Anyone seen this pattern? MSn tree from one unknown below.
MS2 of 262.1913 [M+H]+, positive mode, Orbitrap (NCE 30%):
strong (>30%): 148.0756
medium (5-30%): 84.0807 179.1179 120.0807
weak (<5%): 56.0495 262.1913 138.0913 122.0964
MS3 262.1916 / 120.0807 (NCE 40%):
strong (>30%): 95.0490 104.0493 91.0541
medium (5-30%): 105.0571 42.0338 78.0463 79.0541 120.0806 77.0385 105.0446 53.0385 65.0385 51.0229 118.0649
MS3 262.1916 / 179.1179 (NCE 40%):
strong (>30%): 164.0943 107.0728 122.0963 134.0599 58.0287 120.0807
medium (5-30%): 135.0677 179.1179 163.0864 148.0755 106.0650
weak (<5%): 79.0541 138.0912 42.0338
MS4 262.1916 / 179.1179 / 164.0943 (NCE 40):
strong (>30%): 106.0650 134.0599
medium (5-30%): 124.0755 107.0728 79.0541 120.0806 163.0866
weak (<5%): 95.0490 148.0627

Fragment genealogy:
C15H24N3O+, minus C7H14N2O gives C8H10N+
C15H24N3O+, minus C5H9N gives C10H15N2O+, minus CH3 gives C9H12N2O+
Q: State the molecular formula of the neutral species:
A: C15H23N3O
Q: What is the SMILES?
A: CN(C)c1cccc(C(=O)N(C)C2CCNCC2)c1
